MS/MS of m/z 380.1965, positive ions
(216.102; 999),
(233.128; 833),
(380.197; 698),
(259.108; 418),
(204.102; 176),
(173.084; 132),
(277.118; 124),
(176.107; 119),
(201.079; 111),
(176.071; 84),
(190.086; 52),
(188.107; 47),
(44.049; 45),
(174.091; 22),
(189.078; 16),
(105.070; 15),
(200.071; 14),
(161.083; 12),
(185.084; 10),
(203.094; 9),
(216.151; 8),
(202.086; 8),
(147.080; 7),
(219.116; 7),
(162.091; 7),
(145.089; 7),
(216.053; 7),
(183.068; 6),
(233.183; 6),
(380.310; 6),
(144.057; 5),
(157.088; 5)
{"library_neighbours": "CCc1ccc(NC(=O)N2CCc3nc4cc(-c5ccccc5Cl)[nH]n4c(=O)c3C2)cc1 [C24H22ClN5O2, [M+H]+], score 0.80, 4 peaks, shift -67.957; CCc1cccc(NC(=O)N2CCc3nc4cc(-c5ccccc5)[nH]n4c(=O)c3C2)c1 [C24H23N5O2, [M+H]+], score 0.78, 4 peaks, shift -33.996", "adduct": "[M+H]+", "neutral_mass": "379.1896", "formula": "C22H25N3O3", "class": "Indoles and derivatives", "smiles": "COc1ccc2c(c1)C1(CCN(C(=O)NCCc3ccccc3)C1)C(=O)N2C", "name": "5-METHOXY-1-METHYL-2-OXO-N-(2-PHENYLETHYL)-1,2-DIHYDROSPIRO[INDOLE-3,3'-PYRROLIDINE]-1'-CARBOXAMIDE", "instrument": "Orbitrap ID-X", "collision_energy": "merged NCE 15/20/60"}
